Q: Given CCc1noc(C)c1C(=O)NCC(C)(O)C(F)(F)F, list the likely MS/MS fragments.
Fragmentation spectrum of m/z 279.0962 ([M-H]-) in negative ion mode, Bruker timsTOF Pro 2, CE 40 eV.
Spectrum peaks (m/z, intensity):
s, above 30% of base peak | 68.9957 [CF3-], 82.0297 [C4H4NO-], 98.0251 [C4H4NO2-], 109.0167 [C5H3NO2-], 110.0612 [C6H8NO-], 137.0362 [C6H5N2O2-], 152.0592 [C7H8N2O2-], 165.0669 [C8H9N2O2-]
